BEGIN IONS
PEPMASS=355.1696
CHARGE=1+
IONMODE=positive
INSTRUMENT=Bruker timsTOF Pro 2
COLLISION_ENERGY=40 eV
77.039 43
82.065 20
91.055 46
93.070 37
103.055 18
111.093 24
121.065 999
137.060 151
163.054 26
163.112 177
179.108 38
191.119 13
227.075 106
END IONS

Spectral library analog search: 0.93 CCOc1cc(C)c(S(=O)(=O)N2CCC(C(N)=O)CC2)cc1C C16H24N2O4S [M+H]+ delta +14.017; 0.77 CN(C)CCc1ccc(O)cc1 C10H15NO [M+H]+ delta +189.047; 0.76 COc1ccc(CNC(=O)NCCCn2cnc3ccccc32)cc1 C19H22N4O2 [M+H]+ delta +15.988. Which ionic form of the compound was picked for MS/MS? [M+H]+. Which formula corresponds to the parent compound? C17H26N2O4S. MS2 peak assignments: 227.075 C11H15O3S+, 163.112 C11H15O+, 121.065 C8H9O+. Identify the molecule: 1-(2,5-dimethyl-4-propoxybenzenesulfonyl)piperidine-4-carboxamide. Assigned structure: CCCOc1cc(C)c(S(=O)(=O)N2CCC(C(N)=O)CC2)cc1C.
